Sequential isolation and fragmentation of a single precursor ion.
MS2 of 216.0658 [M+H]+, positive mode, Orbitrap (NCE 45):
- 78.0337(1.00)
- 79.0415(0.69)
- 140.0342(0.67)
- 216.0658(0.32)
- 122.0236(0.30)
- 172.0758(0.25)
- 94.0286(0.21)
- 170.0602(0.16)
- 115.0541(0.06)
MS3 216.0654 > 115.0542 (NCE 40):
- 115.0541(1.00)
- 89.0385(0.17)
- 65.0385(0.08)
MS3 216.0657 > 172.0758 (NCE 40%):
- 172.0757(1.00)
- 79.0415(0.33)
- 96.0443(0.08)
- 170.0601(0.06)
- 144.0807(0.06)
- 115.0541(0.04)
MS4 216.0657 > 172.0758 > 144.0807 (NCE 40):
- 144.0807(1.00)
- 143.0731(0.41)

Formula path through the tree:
C12H10NO3+ -(CO2)-> C11H10NO+ -(CO)-> C10H10N+
Formula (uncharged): C12H9NO3
Putative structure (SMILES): O=C(O)c1ccncc1Oc1ccccc1
Which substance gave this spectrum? 3-phenoxypyridine-4-carboxylic acid
